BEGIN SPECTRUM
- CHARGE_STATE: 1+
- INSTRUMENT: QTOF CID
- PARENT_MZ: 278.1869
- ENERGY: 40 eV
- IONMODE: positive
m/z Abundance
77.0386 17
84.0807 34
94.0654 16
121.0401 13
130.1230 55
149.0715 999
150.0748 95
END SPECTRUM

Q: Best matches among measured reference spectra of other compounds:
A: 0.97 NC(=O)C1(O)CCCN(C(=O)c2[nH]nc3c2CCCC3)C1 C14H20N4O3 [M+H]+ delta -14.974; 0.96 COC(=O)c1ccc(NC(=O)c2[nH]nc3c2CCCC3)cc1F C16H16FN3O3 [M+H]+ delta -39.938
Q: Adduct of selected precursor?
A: [M+H]+
Q: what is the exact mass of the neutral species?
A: 277.1790
Q: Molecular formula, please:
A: C15H23N3O2
Q: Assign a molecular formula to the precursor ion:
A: C15H24N3O2+
Q: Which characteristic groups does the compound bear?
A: amide, pyrrolidine, pyrazole
Q: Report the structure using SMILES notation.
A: C1(COCC)CCN(C(=O)c2[nH]nc3c2CCCC3)C1
